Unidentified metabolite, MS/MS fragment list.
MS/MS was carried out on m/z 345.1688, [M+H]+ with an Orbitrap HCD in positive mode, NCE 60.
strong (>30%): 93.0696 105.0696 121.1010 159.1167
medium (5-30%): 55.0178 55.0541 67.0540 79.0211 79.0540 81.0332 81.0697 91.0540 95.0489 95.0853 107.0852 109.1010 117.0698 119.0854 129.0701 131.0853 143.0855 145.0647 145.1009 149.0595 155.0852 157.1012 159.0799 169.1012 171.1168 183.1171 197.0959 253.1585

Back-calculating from [M+H]+, 345.1688 - 1.0073 yields a neutral mass of 344.1615 Da.
Mass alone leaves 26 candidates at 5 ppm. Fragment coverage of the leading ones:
C21H25FOS +1.5 ppm, 99%
C13H21FN6O4 +2.0 ppm, 96%
C20H24O5 -2.5 ppm, 99%
C13H24N6O3S -4.5 ppm, 96%
Candidate C20H24O5 preferred (-2.5 ppm, RDBE 9); candidates such as C21H25FOS achieve the same coverage only with more heteroatom kinds.
Peak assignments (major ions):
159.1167 C12H15+, loss of C8H10O5
121.1010 C9H13+, loss of C11H12O5
119.0854 C9H11+, loss of C11H14O5
105.0696 C8H9+, loss of C12H16O5
93.0696 C7H9+, loss of C13H16O5
91.0540 C7H7+, loss of C13H18O5
67.0540 C5H7+, loss of C15H18O5
The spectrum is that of Isochiliolide lactone, C20H24O5, SMILES O=C1OC23CCC1(C)C2(C)CCC(C)C31CC(c2ccoc2)OC1=O.
Class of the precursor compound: Delta valerolactones
Source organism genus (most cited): Conyza
